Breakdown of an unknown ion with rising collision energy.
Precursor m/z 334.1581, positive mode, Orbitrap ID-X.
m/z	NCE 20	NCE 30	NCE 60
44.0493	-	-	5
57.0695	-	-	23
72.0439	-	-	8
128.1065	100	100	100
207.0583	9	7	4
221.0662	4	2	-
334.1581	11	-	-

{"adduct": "[M+H]+", "fragments": "128.1065 C7H14NO+; 57.0695 C4H9+", "formula": "C17H23N3O2S", "smiles": "COc1ccc(-c2cnc(SCCNC(=O)C(C)(C)C)[nH]2)cc1"}
